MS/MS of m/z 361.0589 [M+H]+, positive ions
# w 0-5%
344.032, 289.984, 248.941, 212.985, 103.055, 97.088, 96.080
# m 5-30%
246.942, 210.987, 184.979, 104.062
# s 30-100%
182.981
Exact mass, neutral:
360.0507
Which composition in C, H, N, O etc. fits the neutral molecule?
C14H21BrN2O2S
Peak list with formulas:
246.942 C8H8BrO2S+; 182.981 C8H8Br+; 104.062 C8H8+; 103.055 C8H7+
Tentative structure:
Cc1cc(S(=O)(=O)N2CCC(N)CC2C)c(C)cc1Br
MS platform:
Bruker timsTOF Pro 2
CE:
40 eV
Collision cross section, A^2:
176.9
